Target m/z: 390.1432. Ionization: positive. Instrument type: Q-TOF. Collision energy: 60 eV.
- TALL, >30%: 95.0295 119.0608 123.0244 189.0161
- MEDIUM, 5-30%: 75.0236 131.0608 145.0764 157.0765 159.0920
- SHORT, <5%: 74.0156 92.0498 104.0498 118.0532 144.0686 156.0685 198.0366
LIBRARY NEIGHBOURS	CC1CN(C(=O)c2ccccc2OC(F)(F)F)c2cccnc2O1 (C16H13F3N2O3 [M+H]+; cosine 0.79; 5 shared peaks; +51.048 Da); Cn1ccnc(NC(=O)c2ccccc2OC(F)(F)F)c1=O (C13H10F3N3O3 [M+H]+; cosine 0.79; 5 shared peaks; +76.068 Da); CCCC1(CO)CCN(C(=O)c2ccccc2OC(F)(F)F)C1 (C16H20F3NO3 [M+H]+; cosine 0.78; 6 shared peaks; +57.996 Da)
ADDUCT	[M+H]+
FORMULA	C20H18F3N3O2
FRAGMENTS	189.0161 C8H4F3O2+, 159.0920 C10H11N2+, 157.0765 C10H9N2+, 145.0764 C9H9N2+, 144.0686 C9H8N2+, 131.0608 C8H7N2+, 123.0244 C7H4FO+, 119.0608 C7H7N2+
RDBE	12
GROUPS	amide, benzene ring, pyridine, piperidine, trifluoromethyl
SMILES	O=C(c1ccccc1OC(F)(F)F)N1CCC(c2c[nH]c3ncccc23)CC1
